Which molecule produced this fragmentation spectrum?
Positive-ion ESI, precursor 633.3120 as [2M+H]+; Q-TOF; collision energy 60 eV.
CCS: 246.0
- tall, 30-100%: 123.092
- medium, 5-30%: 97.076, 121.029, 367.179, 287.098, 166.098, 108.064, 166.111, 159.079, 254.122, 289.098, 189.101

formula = C16H20N4O3
smiles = Cc1c(C(C)NC(=O)NCc2ccc3c(c2)OCO3)cnn1C
